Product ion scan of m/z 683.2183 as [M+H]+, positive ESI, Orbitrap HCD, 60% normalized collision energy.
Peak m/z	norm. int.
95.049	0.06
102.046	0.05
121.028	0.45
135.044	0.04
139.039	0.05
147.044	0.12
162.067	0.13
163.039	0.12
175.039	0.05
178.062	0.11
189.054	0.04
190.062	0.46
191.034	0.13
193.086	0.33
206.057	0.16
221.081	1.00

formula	C31H38O17
fragments	221.081 C12H13O4+, 206.057 C11H10O4+, 193.086 C11H13O3+, 191.034 C10H7O4+, 190.062 C11H10O3+, 162.067 C10H10O2+, 147.044 C9H7O2+, 121.028 C7H5O2+
diagnostic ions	163.039 = caffeoyl acylium; 147.044 = coumaroyl acylium
class	Phenylpropanoids and polyketides > Cinnamic acids and derivatives > Hydroxycinnamic acids and derivatives
smiles	c1c(C=CC(=O)OC2C(O)C(CO)OC2(CO)OC2OC(COC(=O)c3ccc(O)cc3)C(O)C(O)C2O)cc(OC)c(OC)c1OC
name	Tenuifoliside A
